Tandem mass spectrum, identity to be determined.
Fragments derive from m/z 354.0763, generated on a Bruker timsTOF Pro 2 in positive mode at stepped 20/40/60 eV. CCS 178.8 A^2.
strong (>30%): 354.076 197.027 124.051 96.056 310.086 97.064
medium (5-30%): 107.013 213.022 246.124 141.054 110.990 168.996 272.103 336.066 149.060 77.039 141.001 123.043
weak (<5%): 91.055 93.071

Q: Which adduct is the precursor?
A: [M+H]+
Q: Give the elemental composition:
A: C14H15N3O6S
Q: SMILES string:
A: Cn1ncc(NS(=O)(=O)c2cccc3c2OCCCO3)c1C(=O)O
